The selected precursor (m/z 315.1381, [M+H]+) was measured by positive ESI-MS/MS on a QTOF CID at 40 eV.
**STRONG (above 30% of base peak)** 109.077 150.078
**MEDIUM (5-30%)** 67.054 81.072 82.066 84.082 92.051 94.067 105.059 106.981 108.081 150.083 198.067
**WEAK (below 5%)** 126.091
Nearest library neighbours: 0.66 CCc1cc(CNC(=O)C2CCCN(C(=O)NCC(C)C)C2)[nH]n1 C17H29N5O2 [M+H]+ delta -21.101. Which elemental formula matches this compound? C14H22N2O4S. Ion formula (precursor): C14H23N2O4S+. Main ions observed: 109.077 C6H9N2+; 67.054 C5H7+. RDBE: 5. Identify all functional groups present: sulfone, methoxy. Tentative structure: COC1(c2noc(CS(=O)(=O)C3CCCC3)n2)CCCC1.
